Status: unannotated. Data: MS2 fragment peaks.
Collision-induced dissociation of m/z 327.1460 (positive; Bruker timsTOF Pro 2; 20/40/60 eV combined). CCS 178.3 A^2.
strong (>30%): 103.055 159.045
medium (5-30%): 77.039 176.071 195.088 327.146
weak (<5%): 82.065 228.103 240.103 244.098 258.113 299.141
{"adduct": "[M+H]+", "formula": "C17H18N4O3", "smiles": "Cc1ccc2oc(C(=O)N3CCC(O)(Cn4ccnn4)C3)cc2c1"}
